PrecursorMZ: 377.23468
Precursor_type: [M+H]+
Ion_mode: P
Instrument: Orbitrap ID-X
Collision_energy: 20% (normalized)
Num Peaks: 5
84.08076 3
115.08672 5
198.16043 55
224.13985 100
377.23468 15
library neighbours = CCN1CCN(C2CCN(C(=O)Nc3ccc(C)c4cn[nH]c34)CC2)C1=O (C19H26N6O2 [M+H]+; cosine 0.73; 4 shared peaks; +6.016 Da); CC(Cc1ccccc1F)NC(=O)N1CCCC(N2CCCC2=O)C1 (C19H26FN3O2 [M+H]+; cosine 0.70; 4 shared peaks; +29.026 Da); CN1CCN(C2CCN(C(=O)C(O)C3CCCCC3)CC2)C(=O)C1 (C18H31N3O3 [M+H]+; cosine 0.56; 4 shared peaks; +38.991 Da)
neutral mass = 376.2275
formula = C20H29FN4O2
precursor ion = C20H30FN4O2+
diagnostic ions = 84.08076 = tetrahydropyridinium (piperidine type)
groups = urea, benzene ring, piperidine, aryl fluoride
smiles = c1ccc(CC(C)NC(=O)N2CCC(N3CCN(CC)C3=O)CC2)c(F)c1
